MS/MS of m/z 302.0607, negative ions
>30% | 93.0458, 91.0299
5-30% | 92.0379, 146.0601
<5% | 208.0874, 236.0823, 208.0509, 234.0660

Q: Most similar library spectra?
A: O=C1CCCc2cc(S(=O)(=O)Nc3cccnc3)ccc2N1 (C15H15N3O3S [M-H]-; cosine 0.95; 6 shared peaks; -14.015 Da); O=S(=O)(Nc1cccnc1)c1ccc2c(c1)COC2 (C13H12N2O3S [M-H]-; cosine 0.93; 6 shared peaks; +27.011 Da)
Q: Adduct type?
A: [M-H]-
Q: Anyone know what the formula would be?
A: C14H13N3O3S
Q: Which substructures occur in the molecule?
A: lactam, sulfonamide, benzene ring, pyridine
Q: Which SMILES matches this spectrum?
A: O=C1CCc2cc(S(=O)(=O)Nc3cccnc3)ccc2N1
Q: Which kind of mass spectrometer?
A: Bruker timsTOF Pro 2
Q: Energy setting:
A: 60 eV
Q: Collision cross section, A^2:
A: 169.7
